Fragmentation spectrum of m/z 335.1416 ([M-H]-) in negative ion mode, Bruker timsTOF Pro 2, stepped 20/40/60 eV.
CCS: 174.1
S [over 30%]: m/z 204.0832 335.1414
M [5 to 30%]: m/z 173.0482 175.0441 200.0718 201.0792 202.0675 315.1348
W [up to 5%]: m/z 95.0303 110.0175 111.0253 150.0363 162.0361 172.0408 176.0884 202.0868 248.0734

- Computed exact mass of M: 336.1485
- Can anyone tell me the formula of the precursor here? C17H20FN2O4-
- Which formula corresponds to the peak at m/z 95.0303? C6H4F-
- Empirical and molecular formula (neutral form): C17H21FN2O4
- Notes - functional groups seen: amide; phenol; benzene ring; piperidine; morpholine; aryl fluoride
- Proposed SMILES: O=C(C1CCCCN1C(=O)c1c(O)cccc1F)N1CCOCC1
